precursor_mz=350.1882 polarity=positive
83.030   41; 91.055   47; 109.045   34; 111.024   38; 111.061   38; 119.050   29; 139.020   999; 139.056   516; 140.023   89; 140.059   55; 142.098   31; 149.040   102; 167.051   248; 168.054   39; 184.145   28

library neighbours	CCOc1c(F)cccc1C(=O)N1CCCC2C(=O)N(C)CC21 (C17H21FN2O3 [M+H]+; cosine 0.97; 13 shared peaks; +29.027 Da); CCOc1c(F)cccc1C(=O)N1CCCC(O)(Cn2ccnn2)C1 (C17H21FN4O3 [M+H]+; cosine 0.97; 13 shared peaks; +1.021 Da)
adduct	[M+H]+
candidate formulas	C18H24FN3O3 (+2.2 ppm), C16H26F3N3S (+2.8 ppm), C17H29ClFNO3 (-3.1 ppm), C12H26F3N3O5 (-4.4 ppm), C15H25F6NO (-8.9 ppm); 39 CHNOPSFCl formulas within 10 ppm
formula	C18H24FN3O3
smiles	Fc1cccc(C(=O)N2CCC3C(C2)NC(=O)N3C(C)C)c1OCC
instrument	Bruker timsTOF Pro 2
collision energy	40 eV
ccs	171.1
